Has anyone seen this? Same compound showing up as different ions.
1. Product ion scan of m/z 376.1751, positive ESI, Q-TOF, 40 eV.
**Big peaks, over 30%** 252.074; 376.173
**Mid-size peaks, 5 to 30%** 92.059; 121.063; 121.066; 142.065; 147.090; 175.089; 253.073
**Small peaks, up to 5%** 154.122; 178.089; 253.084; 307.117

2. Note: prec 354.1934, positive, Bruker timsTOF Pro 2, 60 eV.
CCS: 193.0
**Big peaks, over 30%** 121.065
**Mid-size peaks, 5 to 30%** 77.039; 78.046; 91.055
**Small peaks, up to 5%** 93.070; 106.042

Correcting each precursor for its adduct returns 353.1859 from 376.1751 as [M+Na]+; 353.1861 from 354.1934 as [M+H]+.
Q: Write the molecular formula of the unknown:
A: C19H23N5O2
Q: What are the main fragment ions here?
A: from the [M+Na]+ precursor, 252.074 C12H11N3NaO2+, 147.090 C7H12N2Na+, 142.065 C10H8N+, 121.066 C8H9O+
Q: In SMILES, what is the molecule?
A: COc1ccc(Cn2ccc(NC(=O)N3CCC(C)(C#N)CC3)n2)cc1
